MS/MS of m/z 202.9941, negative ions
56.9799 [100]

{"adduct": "[M+Cl]-", "formula": "C8H8O2S", "rdbe": "5", "instrument": "Orbitrap ID-X", "collision_energy": "NCE 60%"}
